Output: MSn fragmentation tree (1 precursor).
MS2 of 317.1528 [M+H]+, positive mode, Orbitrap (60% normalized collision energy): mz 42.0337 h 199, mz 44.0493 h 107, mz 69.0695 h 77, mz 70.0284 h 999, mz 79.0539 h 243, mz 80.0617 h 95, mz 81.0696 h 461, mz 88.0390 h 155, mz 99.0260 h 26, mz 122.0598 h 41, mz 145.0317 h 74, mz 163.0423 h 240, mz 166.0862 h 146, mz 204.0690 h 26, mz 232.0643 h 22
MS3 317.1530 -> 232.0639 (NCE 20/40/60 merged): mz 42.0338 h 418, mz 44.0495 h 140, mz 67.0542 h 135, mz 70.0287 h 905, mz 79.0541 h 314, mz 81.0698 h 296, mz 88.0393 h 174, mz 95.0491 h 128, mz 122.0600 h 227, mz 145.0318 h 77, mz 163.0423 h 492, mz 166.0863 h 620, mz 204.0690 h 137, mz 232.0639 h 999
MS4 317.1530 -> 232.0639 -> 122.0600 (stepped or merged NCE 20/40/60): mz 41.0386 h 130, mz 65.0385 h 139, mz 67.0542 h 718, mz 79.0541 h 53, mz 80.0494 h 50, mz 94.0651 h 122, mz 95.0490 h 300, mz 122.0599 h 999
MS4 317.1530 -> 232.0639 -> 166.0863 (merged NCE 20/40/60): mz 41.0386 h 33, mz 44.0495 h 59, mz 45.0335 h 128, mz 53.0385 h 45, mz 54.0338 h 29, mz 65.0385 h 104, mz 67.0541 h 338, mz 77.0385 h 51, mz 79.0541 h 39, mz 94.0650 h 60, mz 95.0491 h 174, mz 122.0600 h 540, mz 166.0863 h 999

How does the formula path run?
C14H25N2O4S+ -(C5H11N)-> C9H14NO4S+ -(C2H6O3S)-> C7H8NO+
C14H25N2O4S+ -(C5H11N)-> C9H14NO4S+ -(H2O2S)-> C9H12NO2+
FORMULA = C14H24N2O4S
SMILES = CC(C)=CCNC(=O)N1CCOC2(CCS(=O)(=O)CC2)C1
